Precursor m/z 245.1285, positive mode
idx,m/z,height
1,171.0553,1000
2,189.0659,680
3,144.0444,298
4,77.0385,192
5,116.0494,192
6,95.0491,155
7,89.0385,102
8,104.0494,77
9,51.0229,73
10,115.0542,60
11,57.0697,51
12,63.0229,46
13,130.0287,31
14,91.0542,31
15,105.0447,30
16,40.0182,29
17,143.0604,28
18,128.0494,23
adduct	[M+H]+
candidate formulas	C14H16N2O2 (+0.2 ppm), C6H18ClFN6O (-1.0 ppm), C7H16N8S (-2.6 ppm), C9H19F3N2S (-3.6 ppm), C11H17FN2O3 (-4.5 ppm); 7 CHNOPSFCl formulas within 5 ppm
formula	C14H16N2O2
diagnostic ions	77.0385 = phenyl; 57.0697 = butyl cation
smiles	CC(C)(C)n1ncc(C(=O)O)c1-c1ccccc1
name	1-tert-butyl-5-phenyl-1H-pyrazole-4-carboxylic acid
instrument	Orbitrap ID-X, MSn scans merged into one pseudo-MS2
collision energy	NCE 15/20/40/60 merged
